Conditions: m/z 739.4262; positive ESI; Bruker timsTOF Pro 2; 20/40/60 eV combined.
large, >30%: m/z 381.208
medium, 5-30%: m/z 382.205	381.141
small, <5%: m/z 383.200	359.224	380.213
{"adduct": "[2M+Na]+", "formula": "C20H27FN4O"}
